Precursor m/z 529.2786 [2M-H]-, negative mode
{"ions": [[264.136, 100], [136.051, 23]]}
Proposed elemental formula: C13H19N3O3. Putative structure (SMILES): CCC(CC)(CNC(=O)c1cnnc(C)c1)C(=O)O. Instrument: Bruker timsTOF Pro 2. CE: 40 eV. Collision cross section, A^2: 224.5.
